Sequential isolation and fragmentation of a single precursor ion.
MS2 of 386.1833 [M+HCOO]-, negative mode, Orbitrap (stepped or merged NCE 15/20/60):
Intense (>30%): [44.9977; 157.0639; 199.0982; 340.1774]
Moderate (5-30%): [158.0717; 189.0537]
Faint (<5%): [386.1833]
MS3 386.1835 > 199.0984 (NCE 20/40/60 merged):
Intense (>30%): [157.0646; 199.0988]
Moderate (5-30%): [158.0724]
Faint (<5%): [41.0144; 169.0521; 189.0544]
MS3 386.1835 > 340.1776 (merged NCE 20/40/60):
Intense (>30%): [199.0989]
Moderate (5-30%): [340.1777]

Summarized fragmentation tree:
C19H24N5O4- -(C8H13NO4)-> C11H11N4-
C19H24N5O4- -(CH2O2)-> C18H22N5O2-
Formula: C18H23N5O2
Smiles: c1ccccc1-c1nnc2n1CCN(C(=O)NC1CCC(O)CC1)C2
